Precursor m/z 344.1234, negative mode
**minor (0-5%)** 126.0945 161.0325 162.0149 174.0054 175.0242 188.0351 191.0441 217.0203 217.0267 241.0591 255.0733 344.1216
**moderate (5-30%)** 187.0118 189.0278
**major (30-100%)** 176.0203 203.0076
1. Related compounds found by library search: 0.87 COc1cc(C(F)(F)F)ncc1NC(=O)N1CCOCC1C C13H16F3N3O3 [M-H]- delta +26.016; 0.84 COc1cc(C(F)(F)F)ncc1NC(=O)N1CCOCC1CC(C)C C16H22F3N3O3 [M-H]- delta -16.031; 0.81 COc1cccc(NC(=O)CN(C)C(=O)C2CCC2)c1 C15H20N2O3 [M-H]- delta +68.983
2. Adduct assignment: [M-H]-
3. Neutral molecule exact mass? 345.1300
4. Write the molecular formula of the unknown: C15H18F3N3O3
5. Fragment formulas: 203.0076 C7H2F3N2O2-, 189.0278 C7H4F3N2O-, 176.0203 C6H3F3N2O-
6. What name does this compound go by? 3-cyclopropyl-N-[4-methoxy-6-(trifluoromethyl)pyridin-3-yl]morpholine-4-carboxamide
7. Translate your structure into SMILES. COc1cc(C(F)(F)F)ncc1NC(=O)N1CCOCC1C1CC1
8. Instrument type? Bruker timsTOF Pro 2
9. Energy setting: 40 eV
10. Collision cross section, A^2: 177.1
